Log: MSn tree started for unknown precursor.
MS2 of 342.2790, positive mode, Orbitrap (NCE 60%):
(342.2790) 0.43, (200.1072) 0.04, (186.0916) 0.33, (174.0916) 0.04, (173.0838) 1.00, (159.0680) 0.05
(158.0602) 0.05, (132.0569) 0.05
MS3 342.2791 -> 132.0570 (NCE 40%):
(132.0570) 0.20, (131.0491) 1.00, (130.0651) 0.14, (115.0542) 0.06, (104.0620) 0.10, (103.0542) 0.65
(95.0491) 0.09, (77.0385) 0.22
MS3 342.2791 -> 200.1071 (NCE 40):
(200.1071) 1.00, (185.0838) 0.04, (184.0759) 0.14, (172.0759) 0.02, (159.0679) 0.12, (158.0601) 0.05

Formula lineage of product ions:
C23H36NO+ -(C10H22)-> C13H14NO+
adduct: [M+H]+
formula: C23H35NO
smiles: c1c(CCCCCCCCCCCCC)n(C)c2ccccc2c1=O
name: Dihydroevocarpine
reported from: Tetradium ruticarpum
